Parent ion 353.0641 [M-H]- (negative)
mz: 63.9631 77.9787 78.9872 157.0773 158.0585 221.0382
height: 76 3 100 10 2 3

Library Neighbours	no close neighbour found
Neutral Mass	354.0708
Candidate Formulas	C15H15F5O2S (+0.2 ppm), C8H20Cl2N4O7 (+1.3 ppm), C15H18N2O4S2 (+1.6 ppm), C15H11ClN8O (-8.6 ppm); 138 CHNOPSFCl formulas within 10 ppm
Formula	C15H18N2O4S2
Rdbe	8
Smiles	Cc1cnc2c(S(=O)(=O)NC3(C)CCS(=O)(=O)C3)cccc2c1
Name	3-methyl-N-(3-methyl-1,1-dioxo-1lambda6-thiolan-3-yl)quinoline-8-sulfonamide
Instrument	Bruker timsTOF Pro 2
Collision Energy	60 eV
Ccs	178.3
